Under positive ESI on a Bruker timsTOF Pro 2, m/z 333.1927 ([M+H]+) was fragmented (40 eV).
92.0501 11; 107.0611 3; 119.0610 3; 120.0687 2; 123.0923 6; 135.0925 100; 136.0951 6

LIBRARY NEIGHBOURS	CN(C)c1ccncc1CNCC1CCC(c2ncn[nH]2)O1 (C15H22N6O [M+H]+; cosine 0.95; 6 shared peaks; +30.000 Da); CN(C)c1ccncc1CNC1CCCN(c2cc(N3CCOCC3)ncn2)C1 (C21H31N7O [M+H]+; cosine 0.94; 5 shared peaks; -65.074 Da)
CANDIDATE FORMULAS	C12H27F3N4OS (-1.0 ppm), C17H24N4O3 (+1.8 ppm), C10H21FN10O2 (+6.4 ppm), C17H24F4N2 (-6.4 ppm), C13H20N10O (+9.8 ppm); 26 CHNOPSFCl formulas within 10 ppm
FORMULA	C17H24N4O3
PRECURSOR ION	C17H25N4O3+
FRAGMENTS	135.0925 C8H11N2+, 123.0923 C7H11N2+, 107.0611 C6H7N2+, 92.0501 C6H6N+
GROUPS	amide, pyridine
SMILES	CN(C)c1cccnc1CNC(=O)c1cc(COC(C)(C)C)on1
